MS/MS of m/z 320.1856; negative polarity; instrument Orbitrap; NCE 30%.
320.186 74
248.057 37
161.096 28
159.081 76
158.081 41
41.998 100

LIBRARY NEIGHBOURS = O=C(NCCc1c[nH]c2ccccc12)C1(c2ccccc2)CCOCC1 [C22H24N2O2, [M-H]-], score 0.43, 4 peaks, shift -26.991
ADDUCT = [M-H]-
FORMULA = C18H27NO4
PRECURSOR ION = C18H26NO4-
RDBE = 6
SMILES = COCCC(C)(O)CNC(=O)C1(c2ccccc2)CCOCC1
